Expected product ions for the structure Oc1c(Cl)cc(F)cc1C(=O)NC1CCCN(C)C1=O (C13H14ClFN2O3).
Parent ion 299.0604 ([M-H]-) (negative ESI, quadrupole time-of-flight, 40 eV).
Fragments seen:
89.0041 0.35
97.0766 0.02
109.0096 0.81
143.9777 0.11
144.9861 1.00
157.9937 0.07
169.9816 0.14
187.9915 0.05
210.0136 0.03
253.0167 0.04
255.0720 0.15
299.0615 0.29
